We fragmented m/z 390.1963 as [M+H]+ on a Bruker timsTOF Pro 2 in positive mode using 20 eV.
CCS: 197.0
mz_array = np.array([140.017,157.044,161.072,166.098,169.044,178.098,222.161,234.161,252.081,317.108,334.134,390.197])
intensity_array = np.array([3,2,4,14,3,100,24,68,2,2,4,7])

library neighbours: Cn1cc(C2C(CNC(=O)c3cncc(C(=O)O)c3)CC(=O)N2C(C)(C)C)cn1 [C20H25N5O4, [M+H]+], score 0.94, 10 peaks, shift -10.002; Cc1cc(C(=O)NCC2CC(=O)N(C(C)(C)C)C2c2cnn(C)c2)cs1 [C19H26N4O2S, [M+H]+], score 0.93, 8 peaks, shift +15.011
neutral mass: 389.1885
formula: C19H27N5O2S
fragments: 234.161 C13H20N3O+, 222.161 C12H20N3O+, 178.098 C9H12N3O+
smiles: CCc1ncc(C(=O)NCC2CC(=O)N(C(C)(C)C)C2c2cnn(C)c2)s1
